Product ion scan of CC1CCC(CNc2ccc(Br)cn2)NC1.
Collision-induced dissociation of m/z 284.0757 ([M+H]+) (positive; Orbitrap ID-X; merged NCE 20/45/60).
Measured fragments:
44.0493 (16), 55.0539 (7), 56.0492 (7), 67.0538 (11), 69.0695 (11), 70.0647 (4), 95.0851 (20), 112.1117 (54), 172.9707 (5), 284.0757 (100)
